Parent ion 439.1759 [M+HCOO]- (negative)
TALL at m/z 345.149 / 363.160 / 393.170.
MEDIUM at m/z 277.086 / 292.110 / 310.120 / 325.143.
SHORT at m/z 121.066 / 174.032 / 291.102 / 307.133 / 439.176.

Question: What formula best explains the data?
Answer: C21H27FO6
Question: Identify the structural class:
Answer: Steroids and steroid derivatives / Hydroxysteroids
Question: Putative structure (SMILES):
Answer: C1CC2C3CC(O)C(O)(C(=O)CO)C3(C)CC(O)C2(F)C2(C)C=CC(=O)C=C12
Question: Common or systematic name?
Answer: triamcinolone
Question: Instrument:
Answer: Orbitrap ID-X, MSn scans merged into one pseudo-MS2
Question: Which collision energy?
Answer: NCE 15/20/40/60 merged
